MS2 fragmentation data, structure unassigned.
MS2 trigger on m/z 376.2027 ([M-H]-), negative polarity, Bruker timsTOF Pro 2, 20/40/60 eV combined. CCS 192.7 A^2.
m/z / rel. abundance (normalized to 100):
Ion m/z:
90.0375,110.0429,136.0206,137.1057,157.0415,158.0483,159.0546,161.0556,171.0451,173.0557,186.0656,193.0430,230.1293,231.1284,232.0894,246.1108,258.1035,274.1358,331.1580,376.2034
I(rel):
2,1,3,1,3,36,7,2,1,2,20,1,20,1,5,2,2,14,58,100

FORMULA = C23H27N3O2
SMILES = CCC(C)N(CCc1ccc2c(c1)CCO2)Cc1nc2ccccc2c(=O)[nH]1
